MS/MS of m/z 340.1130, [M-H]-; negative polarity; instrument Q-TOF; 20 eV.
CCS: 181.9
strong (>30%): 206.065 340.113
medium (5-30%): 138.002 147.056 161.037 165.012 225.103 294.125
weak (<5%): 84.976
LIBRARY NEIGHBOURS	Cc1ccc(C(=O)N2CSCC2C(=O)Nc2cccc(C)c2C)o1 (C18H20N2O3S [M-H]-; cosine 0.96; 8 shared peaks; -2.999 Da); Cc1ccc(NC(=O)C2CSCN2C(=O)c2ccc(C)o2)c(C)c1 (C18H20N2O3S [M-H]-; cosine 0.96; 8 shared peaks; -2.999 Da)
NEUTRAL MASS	341.1198
FORMULA	C18H19N3O2S
SMILES	Cc1ccc(NC(=O)C2CSCN2C(=O)c2cccnc2)c(C)c1
